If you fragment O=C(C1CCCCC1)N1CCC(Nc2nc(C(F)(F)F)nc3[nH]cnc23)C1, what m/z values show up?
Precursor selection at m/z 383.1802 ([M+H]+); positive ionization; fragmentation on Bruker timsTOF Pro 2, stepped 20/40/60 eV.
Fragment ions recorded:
m/z | Abundance [%] | Annotation
:-: | :-: | :-:
83.0860 | 15 | C6H11+
204.0503 | 5 | C6H5F3N5+
228.0498 | 5 | C8H5F3N5+
244.0816 | 4 | C9H9F3N5+
245.0771 | 3 | 
256.0812 | 9 | C10H9F3N5+
273.1075 | 92 | C10H12F3N6+
383.1808 | 100 | C17H22F3N6O+
Collision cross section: 183.6
